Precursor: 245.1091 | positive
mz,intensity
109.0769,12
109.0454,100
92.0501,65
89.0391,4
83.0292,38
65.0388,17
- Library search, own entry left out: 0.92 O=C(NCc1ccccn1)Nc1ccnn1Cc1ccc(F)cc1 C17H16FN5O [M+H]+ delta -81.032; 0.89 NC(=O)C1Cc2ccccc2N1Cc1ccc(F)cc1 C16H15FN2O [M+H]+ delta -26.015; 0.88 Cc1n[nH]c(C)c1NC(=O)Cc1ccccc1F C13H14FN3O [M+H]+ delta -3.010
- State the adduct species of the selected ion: [M+H]+
- exact_mass_neutral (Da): 244.1012
- Give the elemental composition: C14H13FN2O
- Diagnostic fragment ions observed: 109.0454 = fluorobenzyl
- Structure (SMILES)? Cc1ccc(NC(=O)Cc2ccccc2F)nc1
- Instrument: Bruker timsTOF Pro 2
- Which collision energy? 60 eV
- CCS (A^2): 152.8
